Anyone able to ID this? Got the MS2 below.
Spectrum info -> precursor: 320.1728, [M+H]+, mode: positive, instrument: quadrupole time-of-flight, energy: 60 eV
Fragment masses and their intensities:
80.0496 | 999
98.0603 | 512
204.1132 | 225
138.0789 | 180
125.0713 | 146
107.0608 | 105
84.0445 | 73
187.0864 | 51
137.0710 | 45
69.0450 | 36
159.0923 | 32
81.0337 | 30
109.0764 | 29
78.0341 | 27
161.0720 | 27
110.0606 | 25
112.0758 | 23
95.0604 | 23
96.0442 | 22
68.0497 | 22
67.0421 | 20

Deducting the [M+H]+ adduct from the precursor gives 320.1728 - 1.0073 = 319.1655 Da.
With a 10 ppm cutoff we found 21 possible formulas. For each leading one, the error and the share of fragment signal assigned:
C15H21N5O3 +3.4 ppm, 100%
C13H18FN9 -4.4 ppm, 100%
C20H21N3O -9.2 ppm, 100%
C15H21N5O3 and C13H18FN9 explain the fragments about equally well. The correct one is C15H21N5O3 (+3.4 ppm, RDBE 8).
Which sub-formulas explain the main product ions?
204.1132 C11H14N3O+, loss of C4H8N2O2
125.0713 C6H9N2O+, loss of C9H13N3O2
107.0608 C6H7N2+, loss of C9H15N3O3
98.0603 C5H8NO+, loss of C10H14N4O2
80.0496 C5H6N+, loss of C10H16N4O3
Interpreted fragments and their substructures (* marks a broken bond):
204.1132 *C1CC(*)N(Cc2nc(O)cc(CC)n2)C1
125.0713 *c1nc(O)cc(CC)n1
107.0608 *c1cc(CC)nc(*)n1
98.0603 *C1CC(OC)CN1*
Which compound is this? 6-ethyl-2-{[(2R,4R)-4-methoxy-2-(3-methyl-1,2,4-oxadiazol-5-yl)pyrrolidin-1-yl]methyl}pyrimidin-4-ol, C15H21N5O3, SMILES CCc1cc(O)nc(CN2CC(OC)CC2c2nc(C)no2)n1.
